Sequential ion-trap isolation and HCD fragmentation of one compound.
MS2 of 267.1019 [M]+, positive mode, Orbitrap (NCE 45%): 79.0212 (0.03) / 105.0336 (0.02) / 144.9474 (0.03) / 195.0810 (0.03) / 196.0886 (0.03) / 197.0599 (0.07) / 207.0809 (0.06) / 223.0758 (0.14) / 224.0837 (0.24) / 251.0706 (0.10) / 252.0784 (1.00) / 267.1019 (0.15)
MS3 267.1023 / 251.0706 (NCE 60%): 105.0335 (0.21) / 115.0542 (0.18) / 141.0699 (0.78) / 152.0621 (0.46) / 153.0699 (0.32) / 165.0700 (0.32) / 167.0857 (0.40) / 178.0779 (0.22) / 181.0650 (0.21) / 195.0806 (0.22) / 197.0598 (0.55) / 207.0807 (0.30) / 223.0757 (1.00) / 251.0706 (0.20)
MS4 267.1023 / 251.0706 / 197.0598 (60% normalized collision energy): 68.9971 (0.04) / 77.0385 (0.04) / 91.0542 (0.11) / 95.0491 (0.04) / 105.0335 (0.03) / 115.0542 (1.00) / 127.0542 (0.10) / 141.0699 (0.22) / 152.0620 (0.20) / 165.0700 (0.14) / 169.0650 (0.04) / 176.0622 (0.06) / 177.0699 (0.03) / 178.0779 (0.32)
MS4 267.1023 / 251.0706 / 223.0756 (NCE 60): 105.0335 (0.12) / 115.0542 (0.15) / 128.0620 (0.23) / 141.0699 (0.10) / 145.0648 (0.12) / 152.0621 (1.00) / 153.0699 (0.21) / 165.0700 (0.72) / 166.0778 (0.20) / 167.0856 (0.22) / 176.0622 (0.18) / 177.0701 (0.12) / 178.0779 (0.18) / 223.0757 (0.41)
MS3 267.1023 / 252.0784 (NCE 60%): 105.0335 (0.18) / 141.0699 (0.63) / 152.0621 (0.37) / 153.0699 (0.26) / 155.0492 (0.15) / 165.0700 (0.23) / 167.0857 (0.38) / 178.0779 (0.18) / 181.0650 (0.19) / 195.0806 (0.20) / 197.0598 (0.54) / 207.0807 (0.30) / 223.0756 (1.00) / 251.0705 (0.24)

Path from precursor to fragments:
C17H15O3+, minus CH4 gives C16H11O3+, minus C3H2O gives C13H9O2+
C17H15O3+, minus CH4 gives C16H11O3+, minus CO gives C15H11O2+
C17H15O3+, minus CH3 gives C16H12O3+
{"formula": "C17H15O3+", "class": "O-methylated flavonoids", "name": "Dracorhodin", "smiles": "COc1c(C)c(O)cc2[o+]c(-c3ccccc3)ccc12"}
